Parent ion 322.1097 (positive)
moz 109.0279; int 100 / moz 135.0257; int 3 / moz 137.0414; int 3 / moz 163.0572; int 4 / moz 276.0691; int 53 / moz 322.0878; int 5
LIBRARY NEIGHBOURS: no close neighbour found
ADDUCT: [M+H]+
NEUTRAL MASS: 321.1035
FORMULA: C16H19NO4S
FRAGMENTS: 276.0691 C14H14NO3S+; 109.0279 C6H5O2+
RDBE: 8
SMILES: CCOC(=O)c1c(NC(=O)c2ccoc2C)sc(C)c1CC
NAME: ethyl 4-ethyl-5-methyl-2-[(2-methyl-3-furoyl)amino]-3-thiophenecarboxylate
INSTRUMENT: Orbitrap ID-X
COLLISION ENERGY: NCE 30
